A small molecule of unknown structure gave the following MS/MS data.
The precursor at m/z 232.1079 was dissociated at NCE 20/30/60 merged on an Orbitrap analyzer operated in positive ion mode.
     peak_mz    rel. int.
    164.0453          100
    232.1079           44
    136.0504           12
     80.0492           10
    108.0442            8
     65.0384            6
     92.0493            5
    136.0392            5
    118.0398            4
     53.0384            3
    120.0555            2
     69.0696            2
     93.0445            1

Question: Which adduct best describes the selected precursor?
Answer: [M+H]+
Question: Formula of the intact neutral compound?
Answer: C12H13N3O2
Question: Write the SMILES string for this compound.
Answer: O=C(O)c1cnc2c(cnn2C2CCCC2)c1
Question: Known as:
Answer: 1-cyclopentyl-1H-pyrazolo[3,4-b]pyridine-5-carboxylic acid
